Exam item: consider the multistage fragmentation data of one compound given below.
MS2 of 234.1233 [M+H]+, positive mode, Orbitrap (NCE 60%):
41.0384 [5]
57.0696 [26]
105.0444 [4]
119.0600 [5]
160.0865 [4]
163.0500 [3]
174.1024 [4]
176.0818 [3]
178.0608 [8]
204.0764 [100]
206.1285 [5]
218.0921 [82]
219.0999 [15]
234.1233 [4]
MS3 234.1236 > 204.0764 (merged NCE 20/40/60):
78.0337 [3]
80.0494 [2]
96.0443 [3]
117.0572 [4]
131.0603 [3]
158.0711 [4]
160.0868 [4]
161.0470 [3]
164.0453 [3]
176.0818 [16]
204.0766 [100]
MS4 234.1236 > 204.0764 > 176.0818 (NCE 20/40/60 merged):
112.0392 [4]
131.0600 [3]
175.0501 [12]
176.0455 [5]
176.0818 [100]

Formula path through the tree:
C12H16N3O2+ -(C2H6)-> C10H10N3O2+ -(CO)-> C9H10N3O+
Q: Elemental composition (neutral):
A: C12H15N3O2
Q: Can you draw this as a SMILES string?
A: Cn1nc(C(C)(C)C)c2cc(C(=O)O)cnc21
